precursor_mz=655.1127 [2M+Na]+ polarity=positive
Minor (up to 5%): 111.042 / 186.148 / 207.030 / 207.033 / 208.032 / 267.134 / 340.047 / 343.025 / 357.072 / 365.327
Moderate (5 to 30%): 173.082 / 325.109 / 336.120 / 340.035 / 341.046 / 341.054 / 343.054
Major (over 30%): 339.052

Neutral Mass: 316.0615
Formula: C16H13ClN2O3
Precursor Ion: C32H26Cl2N4NaO6+
Rdbe: 11
Smiles: O=C(Cc1coc(-c2ccc(Cl)cc2)n1)NCc1ccoc1
Instrument: Bruker timsTOF Pro 2
Collision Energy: 60 eV
Ccs: 241.4
